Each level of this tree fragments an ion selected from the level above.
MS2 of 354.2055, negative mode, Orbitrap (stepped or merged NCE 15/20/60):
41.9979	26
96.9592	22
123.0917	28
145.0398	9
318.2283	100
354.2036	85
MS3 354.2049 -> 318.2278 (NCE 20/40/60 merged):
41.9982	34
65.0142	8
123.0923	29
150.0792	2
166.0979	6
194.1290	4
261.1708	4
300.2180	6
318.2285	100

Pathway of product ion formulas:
C17H29ClN5O- -(ClH)-> C17H28N5O-
Selected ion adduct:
[M+Cl]-
Formula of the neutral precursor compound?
C17H29N5O
Putative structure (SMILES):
CC1(C)CC(=NNC(=O)c2cc(C(C)(C)C)[nH]n2)CC(C)(C)N1
